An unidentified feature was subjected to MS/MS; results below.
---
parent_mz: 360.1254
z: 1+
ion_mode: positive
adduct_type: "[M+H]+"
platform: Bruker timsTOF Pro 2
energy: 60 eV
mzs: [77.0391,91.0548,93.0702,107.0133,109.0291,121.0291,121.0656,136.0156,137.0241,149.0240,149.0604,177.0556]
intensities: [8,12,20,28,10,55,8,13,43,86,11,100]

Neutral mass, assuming [M+H]+: 360.1254 - 1.0073 = 359.1181 Da.
Mass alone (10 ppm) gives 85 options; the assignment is C19H18FNO5, error +3.4 ppm, RDBE 11.
How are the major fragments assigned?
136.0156 C7H4O3+, loss of C12H15FNO2
107.0133 C6H3O2+, loss of C13H16FNO3
93.0702 C7H9+, loss of C12H10FNO5
91.0548 C7H7+, loss of C12H12FNO5; benzyl/tropylium
77.0391 C6H5+, loss of C13H14FNO5; phenyl
Confirmed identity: 3-[(3,4-dihydro-2H-1,5-benzodioxepin-7-yl)formamido]-2-(4-fluorophenyl)propanoic acid, C19H18FNO5, O=C(NCC(C(=O)O)c1ccc(F)cc1)c1ccc2c(c1)OCCCO2
Some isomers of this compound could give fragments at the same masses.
